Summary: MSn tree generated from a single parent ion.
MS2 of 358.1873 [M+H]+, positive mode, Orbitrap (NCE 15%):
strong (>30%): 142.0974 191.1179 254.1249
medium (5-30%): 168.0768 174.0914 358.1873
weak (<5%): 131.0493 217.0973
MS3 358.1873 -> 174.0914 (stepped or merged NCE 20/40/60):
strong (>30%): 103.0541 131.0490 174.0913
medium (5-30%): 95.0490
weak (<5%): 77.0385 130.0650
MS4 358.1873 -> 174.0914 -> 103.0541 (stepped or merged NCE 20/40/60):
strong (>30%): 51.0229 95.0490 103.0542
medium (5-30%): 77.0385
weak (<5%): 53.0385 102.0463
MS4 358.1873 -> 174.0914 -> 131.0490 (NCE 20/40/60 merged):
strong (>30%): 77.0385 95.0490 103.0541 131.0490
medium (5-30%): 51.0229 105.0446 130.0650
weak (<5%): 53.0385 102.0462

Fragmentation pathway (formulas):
C18H24N5O3+ -(C7H12N4O2)-> C11H12NO+ -(C3H5NO)-> C8H7+
C18H24N5O3+ -(C7H12N4O2)-> C11H12NO+ -(C2H5N)-> C9H7O+
formula: C18H23N5O3
smiles: COCCn1ccc(NC(=O)N2CCNC(=O)CC2c2ccccc2)n1
